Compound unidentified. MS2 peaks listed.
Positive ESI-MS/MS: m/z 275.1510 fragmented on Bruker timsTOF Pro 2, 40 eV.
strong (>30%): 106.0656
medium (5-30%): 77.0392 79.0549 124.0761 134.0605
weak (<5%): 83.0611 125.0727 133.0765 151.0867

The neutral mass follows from [M+H]+ as 275.1510 - 1.0073 = 274.1437 Da.
Formula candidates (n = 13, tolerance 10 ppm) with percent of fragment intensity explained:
C11H19FN4O3 -1.4 ppm, 92%
C14H18N4O2 +2.7 ppm, 100%
C12H23N2O3P -3.3 ppm, 92%
C9H19ClN8 +5.8 ppm, 95%
m/z 125.0727 -> C6H9N2O+ (from C14H18N4O2); no match within C9H19ClN8.
Taking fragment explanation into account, C14H18N4O2 ranks highest (+2.7 ppm; RDBE 8).
My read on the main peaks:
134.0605 C8H8NO+, loss of C6H11N3O
133.0765 C8H9N2+, loss of C6H10N2O2
106.0656 C7H8N+, loss of C7H11N3O2
77.0392 C6H5+, loss of C8H14N4O2
Matched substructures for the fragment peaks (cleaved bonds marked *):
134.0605 *C(=O)c1cc(CC)ccn1
106.0656 *c1cc(CC)ccn1
What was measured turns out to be c1cnc(C(=O)NC(C)(C)c2noc(C)n2)cc1CC, i.e. C14H18N4O2.
